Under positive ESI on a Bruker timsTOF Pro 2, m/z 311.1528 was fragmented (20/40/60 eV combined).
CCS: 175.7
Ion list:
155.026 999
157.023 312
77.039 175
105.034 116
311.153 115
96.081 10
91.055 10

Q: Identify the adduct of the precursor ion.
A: [M+H]+
Q: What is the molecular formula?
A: C16H23ClN2O2
Q: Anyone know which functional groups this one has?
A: amide, methoxy, tertiary amine, benzene ring, piperidine, aryl chloride
Q: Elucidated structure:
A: COc1ccc(CN2CCCC(CNC(C)=O)C2)cc1Cl
